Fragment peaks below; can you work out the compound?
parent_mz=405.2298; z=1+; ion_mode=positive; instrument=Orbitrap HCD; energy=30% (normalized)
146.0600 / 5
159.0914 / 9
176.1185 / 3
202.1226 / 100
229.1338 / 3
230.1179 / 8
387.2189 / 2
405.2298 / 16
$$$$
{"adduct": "[M+H]+", "formula": "C24H28N4O2", "smiles": "CC(C)CC(C(=O)NCCCc1nc2ccccc2[nH]1)N1Cc2ccccc2C1=O", "name": "N-[3-(1H-benzimidazol-2-yl)propyl]-4-methyl-2-(1-oxo-1,3-dihydro-2H-isoindol-2-yl)pentanamide"}
